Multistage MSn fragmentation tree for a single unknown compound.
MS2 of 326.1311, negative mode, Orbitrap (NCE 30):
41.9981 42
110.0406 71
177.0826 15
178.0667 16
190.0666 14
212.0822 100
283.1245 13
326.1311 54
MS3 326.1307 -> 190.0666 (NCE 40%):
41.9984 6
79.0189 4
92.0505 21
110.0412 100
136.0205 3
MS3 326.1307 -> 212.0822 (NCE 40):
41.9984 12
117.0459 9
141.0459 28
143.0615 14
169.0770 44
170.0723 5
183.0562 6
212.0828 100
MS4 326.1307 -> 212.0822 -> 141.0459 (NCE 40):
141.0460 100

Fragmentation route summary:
C18H17FN3O2- -(C6H7FO)-> C12H10N3O- -(C3H5NO)-> C9H5N2-
1. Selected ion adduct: [M-H]-
2. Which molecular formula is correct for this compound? C18H18FN3O2
3. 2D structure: O=C(Nc1cccc(F)c1)NC1CCCN(c2ccccc2)C1=O
